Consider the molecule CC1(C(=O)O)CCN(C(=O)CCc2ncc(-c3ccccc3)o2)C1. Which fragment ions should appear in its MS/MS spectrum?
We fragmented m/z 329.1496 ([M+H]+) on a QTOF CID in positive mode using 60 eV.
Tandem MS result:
> 30 %: 103.0550
5–30 %: 77.0397 [C6H5+], 105.0342 [C7H5O+], 117.0704, 158.0609 [C10H8NO+]
≤ 5 %: 84.0815 [C5H10N+], 91.0549, 115.0551, 172.0765 [C11H10NO+]
Collision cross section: 181.1
